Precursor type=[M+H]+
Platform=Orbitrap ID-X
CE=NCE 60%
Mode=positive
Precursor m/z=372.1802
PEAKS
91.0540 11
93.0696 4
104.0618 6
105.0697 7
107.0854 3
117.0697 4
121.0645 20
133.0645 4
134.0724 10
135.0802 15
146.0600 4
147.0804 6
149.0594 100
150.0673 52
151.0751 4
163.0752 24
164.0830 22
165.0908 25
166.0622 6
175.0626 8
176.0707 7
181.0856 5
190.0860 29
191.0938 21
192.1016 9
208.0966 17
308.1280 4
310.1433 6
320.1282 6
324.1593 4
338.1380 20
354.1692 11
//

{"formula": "C21H25NO5", "groups": "methoxy, benzene ring", "name": "Corynoxidine", "smiles": "COc1cc2c(cc1OC)C1Cc3ccc(OC)c(OC)c3C[N+]1([O-])CC2", "reported_from": "Stephania rotunda, Stephania glabra, Berberis nummularia and 3 more"}
